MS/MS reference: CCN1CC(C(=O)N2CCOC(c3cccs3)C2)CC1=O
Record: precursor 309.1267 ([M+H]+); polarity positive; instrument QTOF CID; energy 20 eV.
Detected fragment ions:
309.127 (100) / 252.069 (78) / 225.124 (19) / 170.064 (19) / 254.068 (8) / 184.097 (7) / 168.067 (5) / 112.077 (5) / 152.054 (4) / 126.056 (4) / 140.071 (3) / 169.057 (2)
CCS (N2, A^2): 171.0
